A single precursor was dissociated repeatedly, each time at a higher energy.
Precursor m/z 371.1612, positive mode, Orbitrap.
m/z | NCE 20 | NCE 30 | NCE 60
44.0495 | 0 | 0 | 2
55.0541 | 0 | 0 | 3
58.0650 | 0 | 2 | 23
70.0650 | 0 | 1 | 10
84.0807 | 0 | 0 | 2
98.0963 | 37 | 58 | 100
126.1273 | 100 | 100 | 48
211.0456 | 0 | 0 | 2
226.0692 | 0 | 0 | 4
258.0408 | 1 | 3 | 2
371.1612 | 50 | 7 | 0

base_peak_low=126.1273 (C8H16N+); base_peak_high=98.0963 (C6H12N+)
Adduct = [M+H]+
Formula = C21H26N2S2
Smiles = CSc1ccc2c(c1)N(CCC1CCCCN1C)c1ccccc1S2
